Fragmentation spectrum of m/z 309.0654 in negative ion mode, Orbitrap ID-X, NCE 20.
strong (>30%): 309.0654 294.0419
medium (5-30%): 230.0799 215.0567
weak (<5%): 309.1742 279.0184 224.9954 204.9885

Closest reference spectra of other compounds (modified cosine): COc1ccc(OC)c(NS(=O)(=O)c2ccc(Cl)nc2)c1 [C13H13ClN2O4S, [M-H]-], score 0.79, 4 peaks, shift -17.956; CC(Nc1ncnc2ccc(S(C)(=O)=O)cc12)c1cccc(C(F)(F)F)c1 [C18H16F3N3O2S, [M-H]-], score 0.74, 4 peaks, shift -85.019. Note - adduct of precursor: [M-H]-. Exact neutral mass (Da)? 310.0736. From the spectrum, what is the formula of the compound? C12H14N4O4S. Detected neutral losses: CH3 (a methyl radical) to 294.0419. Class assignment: Benzenesulfonamides. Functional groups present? methoxy; aniline nitrogen; sulfonamide; benzene ring; pyrimidine. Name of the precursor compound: Sulfadoxine. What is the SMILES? COc1ncnc(NS(=O)(=O)c2ccc(N)cc2)c1OC.
